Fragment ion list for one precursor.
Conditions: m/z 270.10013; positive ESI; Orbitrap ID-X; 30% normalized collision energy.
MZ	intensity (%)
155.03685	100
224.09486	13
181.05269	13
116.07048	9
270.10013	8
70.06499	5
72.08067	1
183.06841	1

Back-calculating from [M+H]+, 270.10013 - 1.0073 yields a neutral mass of 269.0929 Da.
Formula: C12H16ClN3O2, -0.9 ppm, RDBE 6 (one of 9 candidates at 5 ppm).
Annotated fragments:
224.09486 C11H15ClN3+, loss of formic acid (or H2O + CO) (CH2O2)
181.05269 C9H10ClN2+, loss of C3H7NO2
155.03685 C7H8ClN2+, loss of C5H9NO2
116.07048 C5H10NO2+, loss of C7H7ClN2
70.06499 C4H8N+, loss of C8H9ClN2O2
Product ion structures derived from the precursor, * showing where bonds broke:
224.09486 *C(C)N1CCN(c2ccc(Cl)cn2)CC1
181.05269 *CCN(CC*)c1ccc(Cl)cn1
Hence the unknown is CC(C(=O)O)N1CCN(c2ccc(Cl)cn2)CC1, corresponding to C12H16ClN3O2.
